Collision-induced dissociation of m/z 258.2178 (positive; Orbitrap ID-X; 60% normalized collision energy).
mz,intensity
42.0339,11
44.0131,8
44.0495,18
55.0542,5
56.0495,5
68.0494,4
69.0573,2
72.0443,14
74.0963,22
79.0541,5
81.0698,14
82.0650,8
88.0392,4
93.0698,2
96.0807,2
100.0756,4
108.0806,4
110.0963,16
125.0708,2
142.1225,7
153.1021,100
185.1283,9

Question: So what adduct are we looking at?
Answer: [M+H]+
Question: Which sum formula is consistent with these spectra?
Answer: C13H27N3O2
Question: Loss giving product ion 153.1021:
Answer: C5H15NO
Question: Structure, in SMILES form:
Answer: CCN(CC)C(=O)NCC1(COC)CCNCC1
